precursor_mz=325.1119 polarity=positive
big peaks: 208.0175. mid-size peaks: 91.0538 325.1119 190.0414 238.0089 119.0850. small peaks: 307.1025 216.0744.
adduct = [M+H]+
candidate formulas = C17H16N4OS (+0.4 ppm), C8H20Cl2F2N6O (+0.8 ppm), C15H18FN2O3P (+2.2 ppm), C10H19F3O8 (+4.4 ppm); 30 CHNOPSFCl formulas within 5 ppm
formula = C17H16N4OS
fragments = 307.1025 C17H15N4S+
groups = urea; pyridine; thiophene
smiles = O=C(Nc1cccs1)N1CCn2cccc2C1c1ccncc1
instrument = Orbitrap ID-X
collision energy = 30% (normalized)
